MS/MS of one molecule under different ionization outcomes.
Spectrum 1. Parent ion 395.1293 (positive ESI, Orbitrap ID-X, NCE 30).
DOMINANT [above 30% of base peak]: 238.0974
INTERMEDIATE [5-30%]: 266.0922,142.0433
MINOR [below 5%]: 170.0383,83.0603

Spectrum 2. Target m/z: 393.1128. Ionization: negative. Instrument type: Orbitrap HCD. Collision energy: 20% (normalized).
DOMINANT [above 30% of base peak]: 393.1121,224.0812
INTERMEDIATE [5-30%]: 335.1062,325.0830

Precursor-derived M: 394.1220 from 395.1293 as [M+H]+; 394.1201 from 393.1128 as [M-H]-.
{"formula": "C19H18N6O2S", "fragments": "from the [M-H]- precursor, 335.1062 C17H15N6S-, 224.0812 C13H10N3O-", "smiles": "CCc1nnc(NC(=O)COc2ccc(C)cc2-n2nc3ccccc3n2)s1"}
